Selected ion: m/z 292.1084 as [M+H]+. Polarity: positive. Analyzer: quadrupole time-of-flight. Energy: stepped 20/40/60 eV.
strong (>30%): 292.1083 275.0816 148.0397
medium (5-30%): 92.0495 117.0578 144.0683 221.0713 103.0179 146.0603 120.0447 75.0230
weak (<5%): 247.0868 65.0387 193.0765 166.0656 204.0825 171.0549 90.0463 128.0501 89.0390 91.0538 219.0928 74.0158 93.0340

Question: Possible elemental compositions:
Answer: C17H13N3O2 (+1.2 ppm), C8H19ClFN3O5 (+4.8 ppm), C12H13F4N3O (+5.7 ppm), C13H19ClFNO3 (-9.0 ppm); 34 CHNOPSFCl formulas within 10 ppm
Question: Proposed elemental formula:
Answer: C17H13N3O2
Question: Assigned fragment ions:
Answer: 275.0816 C17H11N2O2+; 148.0397 C8H6NO2+; 144.0683 C9H8N2+; 103.0179 C7H3O+; 92.0495 C6H6N+
Question: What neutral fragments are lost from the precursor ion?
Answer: H3N (ammonia) to 275.0816
Question: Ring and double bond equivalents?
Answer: 13
Question: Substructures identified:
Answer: amide; benzene ring; pyridine
Question: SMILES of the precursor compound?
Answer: NC(=O)c1cccc(C(=O)Nc2cccc3ncccc23)c1
